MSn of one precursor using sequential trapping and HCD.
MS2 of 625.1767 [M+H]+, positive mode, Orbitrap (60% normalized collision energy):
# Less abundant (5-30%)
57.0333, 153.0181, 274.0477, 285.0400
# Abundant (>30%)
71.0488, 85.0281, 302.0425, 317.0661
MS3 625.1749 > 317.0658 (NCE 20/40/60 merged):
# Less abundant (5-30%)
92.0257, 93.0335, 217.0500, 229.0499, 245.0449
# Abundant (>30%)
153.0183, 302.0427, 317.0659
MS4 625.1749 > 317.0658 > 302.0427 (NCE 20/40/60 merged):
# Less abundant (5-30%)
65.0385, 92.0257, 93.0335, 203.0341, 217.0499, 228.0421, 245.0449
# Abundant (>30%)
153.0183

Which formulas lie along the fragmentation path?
C28H33O16+ -(C12H20O9)-> C16H13O7+ -(CH3)-> C15H10O7+
Anyone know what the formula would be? C28H32O16. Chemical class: Phenylpropanoids and polyketides > Flavonoids > Flavonoid glycosides. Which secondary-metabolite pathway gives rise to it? Shikimates and Phenylpropanoids; Flavonoids. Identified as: Narcissoside. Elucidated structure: C1(O)C(COC2OC(C)C(O)C(O)C2O)OC(Oc2c(-c3ccc(O)c(OC)c3)oc3cc(O)cc(O)c3c2=O)C(O)C1O.
